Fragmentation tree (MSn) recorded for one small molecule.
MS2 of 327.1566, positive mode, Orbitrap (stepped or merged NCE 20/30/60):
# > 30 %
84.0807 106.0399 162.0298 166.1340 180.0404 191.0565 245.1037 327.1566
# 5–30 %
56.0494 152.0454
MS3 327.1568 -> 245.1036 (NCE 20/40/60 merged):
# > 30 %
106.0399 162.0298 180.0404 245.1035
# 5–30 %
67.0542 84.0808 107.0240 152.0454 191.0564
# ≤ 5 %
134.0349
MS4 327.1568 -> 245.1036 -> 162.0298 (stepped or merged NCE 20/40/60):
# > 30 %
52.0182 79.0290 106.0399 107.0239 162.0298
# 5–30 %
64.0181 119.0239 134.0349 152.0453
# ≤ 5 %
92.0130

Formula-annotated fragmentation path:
C16H19N6O2+ -(C4H6N2)-> C12H13N4O2+ -(C5H9N)-> C7H4N3O2+
Ionization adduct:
[M+H]+
Proposed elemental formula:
C16H18N6O2
In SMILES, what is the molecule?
Cc1cnn(C2CCN(C(=O)c3ccnc4[nH]c(=O)[nH]c34)CC2)c1
